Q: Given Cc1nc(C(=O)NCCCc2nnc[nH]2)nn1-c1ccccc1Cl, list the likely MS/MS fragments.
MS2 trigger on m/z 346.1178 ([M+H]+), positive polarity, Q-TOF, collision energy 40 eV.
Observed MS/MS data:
(82.040 8%) C3H4N3+,(110.072 100%) C5H8N3+,(151.006 5%),(220.028 32%) C10H7ClN3O+,(259.076 2%) C13H12ClN4+
Collision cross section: 187.2
